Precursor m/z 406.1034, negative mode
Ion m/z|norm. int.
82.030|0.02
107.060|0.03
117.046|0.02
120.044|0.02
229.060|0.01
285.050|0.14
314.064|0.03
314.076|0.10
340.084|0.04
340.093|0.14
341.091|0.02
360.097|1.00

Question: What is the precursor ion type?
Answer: [M+HCOO]-
Question: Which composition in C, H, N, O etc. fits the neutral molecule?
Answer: C15H15F4N3O3
Question: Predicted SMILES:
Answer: O=C(NC1CCN(c2cccc(OC(F)(F)F)c2)C1=O)N1CC(F)C1
Question: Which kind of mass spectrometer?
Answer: Bruker timsTOF Pro 2
Question: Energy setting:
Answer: 20 eV
Question: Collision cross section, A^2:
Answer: 191.4
